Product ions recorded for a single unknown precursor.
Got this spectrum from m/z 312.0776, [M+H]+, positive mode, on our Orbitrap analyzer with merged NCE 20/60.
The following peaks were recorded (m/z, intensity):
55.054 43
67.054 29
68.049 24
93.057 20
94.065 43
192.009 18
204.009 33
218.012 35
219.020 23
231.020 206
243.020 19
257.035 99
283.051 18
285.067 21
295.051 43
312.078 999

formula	C14H12F3N3S
smiles	N#CC1CCN(c2nc3ccc(C(F)(F)F)cc3s2)CC1
